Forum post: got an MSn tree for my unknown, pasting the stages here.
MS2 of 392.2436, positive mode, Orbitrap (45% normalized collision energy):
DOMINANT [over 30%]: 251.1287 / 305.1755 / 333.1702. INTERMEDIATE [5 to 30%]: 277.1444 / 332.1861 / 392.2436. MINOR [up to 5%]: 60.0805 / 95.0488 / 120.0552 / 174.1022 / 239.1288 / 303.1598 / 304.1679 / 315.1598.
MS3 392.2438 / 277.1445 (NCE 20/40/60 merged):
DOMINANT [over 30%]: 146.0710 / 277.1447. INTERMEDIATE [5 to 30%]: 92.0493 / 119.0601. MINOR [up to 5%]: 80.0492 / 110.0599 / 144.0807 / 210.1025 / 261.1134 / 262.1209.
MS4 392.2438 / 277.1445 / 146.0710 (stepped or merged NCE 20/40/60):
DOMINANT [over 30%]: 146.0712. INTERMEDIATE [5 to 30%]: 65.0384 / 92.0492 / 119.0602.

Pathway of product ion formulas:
C23H30N5O+, minus C6H13NO gives C17H17N4+
Adduct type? [M+H]+. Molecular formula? C23H29N5O. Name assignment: 1-[2-(2,4-DIMETHYLPHENYL)PYRAZOLO[1,5-A]PYRAZIN-4-YL]-N-(PROPAN-2-YL)PIPERIDINE-4-CARBOXAMIDE. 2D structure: c1c(-c2ccc(C)cc2C)nn2ccnc(N3CCC(C(=O)NC(C)C)CC3)c12.
